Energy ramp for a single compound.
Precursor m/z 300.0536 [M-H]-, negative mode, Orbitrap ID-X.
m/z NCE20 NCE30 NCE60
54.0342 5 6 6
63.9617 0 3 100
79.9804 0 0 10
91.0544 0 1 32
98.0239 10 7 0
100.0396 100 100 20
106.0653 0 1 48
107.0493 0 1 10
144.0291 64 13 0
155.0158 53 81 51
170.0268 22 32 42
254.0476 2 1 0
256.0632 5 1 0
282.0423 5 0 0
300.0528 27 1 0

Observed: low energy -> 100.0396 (C4H6NO2-) base peak; high energy -> 63.9617 (O2S-) base peak.
Fragments	170.0268 C7H8NO2S-, 155.0158 C7H7O2S-, 144.0291 C5H6NO4-, 100.0396 C4H6NO2-, 98.0239 C4H4NO2-, 91.0544 C7H7-, 63.9617 O2S-
Formula	C12H15NO6S
Smiles	Cc1ccc(S(=O)(=O)NC(CCC(=O)O)C(=O)O)cc1
